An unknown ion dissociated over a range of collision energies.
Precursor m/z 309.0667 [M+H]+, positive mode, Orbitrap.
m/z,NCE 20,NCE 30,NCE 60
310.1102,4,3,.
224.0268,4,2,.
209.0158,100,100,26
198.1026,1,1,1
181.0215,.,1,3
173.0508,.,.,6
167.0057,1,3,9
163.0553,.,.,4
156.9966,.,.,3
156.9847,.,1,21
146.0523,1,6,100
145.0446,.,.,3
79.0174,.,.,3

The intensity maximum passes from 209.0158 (C11H7ClFO+) at low energy to 146.0523 (C10H7F+) at high energy.
FRAGMENTS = 209.0158 C11H7ClFO+, 146.0523 C10H7F+
FORMULA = C12H10ClFN6O
SMILES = Nc1nnnn1NCc1ccc(-c2ccc(F)c(Cl)c2)o1
